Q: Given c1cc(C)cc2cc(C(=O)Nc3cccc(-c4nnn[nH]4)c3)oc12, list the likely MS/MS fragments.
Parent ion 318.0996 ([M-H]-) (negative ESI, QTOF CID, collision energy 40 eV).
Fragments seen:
High [over 30%]: m/z 131.0501 142.0299 219.0812 234.0952
Mid [5 to 30%]: m/z 103.0422 206.0960 207.0793 218.0737 232.0762 235.0771 244.0750 247.0641 260.0730 261.0782
Low [up to 5%]: m/z 114.0351 144.0424
